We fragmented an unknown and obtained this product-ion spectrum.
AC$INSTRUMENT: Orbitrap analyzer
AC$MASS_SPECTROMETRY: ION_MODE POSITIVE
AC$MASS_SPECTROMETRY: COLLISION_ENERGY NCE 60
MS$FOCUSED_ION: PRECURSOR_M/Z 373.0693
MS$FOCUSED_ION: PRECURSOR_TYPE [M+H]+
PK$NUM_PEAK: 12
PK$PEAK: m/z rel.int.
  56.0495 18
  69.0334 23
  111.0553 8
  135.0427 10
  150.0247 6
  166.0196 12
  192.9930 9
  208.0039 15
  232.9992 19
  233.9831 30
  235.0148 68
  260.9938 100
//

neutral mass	372.0616
formula	C13H11F3N6O2S
smiles	O=C(CCCn1cnnn1)Nc1nc2ccc(OC(F)(F)F)cc2s1
